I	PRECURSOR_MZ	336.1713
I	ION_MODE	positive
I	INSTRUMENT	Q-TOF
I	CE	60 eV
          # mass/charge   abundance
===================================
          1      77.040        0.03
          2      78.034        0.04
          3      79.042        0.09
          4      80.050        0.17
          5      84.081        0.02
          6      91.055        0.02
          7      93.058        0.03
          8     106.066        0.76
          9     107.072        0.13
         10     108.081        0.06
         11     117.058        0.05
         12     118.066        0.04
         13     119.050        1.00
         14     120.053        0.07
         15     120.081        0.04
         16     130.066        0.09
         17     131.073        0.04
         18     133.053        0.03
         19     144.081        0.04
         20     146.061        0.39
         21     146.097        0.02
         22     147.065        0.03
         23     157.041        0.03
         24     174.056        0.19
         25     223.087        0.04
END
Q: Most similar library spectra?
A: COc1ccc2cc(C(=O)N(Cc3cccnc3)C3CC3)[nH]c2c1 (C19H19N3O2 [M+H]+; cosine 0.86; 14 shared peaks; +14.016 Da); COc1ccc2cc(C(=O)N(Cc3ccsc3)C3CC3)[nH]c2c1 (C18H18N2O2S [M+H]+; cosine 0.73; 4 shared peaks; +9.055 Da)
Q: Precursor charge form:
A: [M+H]+
Q: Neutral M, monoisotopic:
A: 335.1634
Q: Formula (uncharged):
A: C20H21N3O2
Q: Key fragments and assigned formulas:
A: 174.056 C10H8NO2+, 146.061 C9H8NO+, 106.066 C7H8N+
Q: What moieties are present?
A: amide; methoxy; benzene ring; pyridine; indole
Q: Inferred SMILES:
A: COc1ccc2cc(C(=O)N(C3CC3)C(C)c3cccnc3)[nH]c2c1
Q: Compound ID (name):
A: N-cyclopropyl-6-methoxy-N-[1-(pyridin-3-yl)ethyl]-1H-indole-2-carboxamide
